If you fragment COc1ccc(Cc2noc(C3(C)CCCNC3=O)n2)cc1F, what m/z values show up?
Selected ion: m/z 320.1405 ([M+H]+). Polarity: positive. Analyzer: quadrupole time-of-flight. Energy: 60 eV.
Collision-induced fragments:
Mz: 77.039 height: 0.66 annotation: C6H5+
Mz: 83.029 height: 0.05 annotation: C5H4F+
Mz: 84.081 height: 0.23 annotation: C5H10N+
Mz: 91.054 height: 0.08 annotation: C7H7+
Mz: 95.029 height: 0.07 annotation: C6H4F+
Mz: 96.037 height: 0.41 annotation: C6H5F+
Mz: 105.034 height: 0.29 annotation: C7H5O+
Mz: 109.045 height: 0.18 annotation: C7H6F+
Mz: 121.033 height: 0.06
Mz: 124.032 height: 0.16
Mz: 136.043 height: 0.08
Mz: 139.056 height: 1.00 annotation: C8H8FO+
Mz: 148.044 height: 0.09 annotation: C8H5FN2+
Mz: 150.036 height: 0.06
Mz: 150.060 height: 0.09 annotation: C8H7FN2+
Mz: 176.039 height: 0.10 annotation: C9H5FN2O+
Ion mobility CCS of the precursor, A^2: 174.1
